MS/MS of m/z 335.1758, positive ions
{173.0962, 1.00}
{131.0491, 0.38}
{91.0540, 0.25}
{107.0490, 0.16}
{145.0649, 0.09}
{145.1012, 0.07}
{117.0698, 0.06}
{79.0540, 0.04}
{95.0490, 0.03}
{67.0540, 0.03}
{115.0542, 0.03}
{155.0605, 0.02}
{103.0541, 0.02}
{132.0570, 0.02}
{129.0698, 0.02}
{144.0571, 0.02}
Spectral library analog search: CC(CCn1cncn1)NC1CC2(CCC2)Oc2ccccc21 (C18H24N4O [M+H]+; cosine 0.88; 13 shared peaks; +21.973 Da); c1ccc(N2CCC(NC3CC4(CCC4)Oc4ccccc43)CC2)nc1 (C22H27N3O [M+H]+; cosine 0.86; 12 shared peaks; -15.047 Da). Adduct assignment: [M+H]+. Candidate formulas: C8H21F3N8O3 (-1.0 ppm), C21H22N2O2 (+1.2 ppm), C13H26N4O4S (+3.1 ppm), C19H27O3P (-3.8 ppm); 20 CHNOPSFCl formulas within 5 ppm. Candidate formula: C21H22N2O2. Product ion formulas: 173.0962 C12H13O+; 145.0649 C10H9O+; 131.0491 C9H7O+; 107.0490 C7H7O+; 91.0540 C7H7+. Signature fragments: 91.0540 = benzyl/tropylium. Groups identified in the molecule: secondary amine, nitrile, benzene ring. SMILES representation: N#Cc1ccc(OCCNC2CC3(CCC3)Oc3ccccc32)cc1. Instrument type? Orbitrap ID-X. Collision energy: merged NCE 15/20/60.
